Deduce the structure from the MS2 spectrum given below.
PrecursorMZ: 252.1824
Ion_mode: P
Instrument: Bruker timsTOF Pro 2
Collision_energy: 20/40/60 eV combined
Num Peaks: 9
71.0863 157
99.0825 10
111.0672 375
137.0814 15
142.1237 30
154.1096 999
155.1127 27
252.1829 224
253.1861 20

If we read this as [M+H]+, the neutral should be 252.1824 - 1.0073 = 251.1751 Da.
10 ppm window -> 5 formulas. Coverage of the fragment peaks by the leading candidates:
C12H21N5O +2.0 ppm, 97%
C9H22FN5O2 -2.5 ppm, 96%
C10H26N3O2P -4.5 ppm, 96%
Tied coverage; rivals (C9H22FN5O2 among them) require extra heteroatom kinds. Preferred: C12H21N5O, +2.0 ppm, RDBE 5.
Consistent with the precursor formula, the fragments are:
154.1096 C6H12N5+, loss of C6H10O
111.0672 C4H7N4+, loss of C8H15NO
71.0863 C5H11+, loss of C7H11N5O
Structural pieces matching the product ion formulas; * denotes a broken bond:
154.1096 *NC(C)c1nnnn1C1CC1
111.0672 *c1nnnn1C1CC1
71.0863 *C(C)(C)CC
Spectrum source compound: CCC(C)(C)C(=O)NC(C)c1nnnn1C1CC1, C12H21N5O.
Note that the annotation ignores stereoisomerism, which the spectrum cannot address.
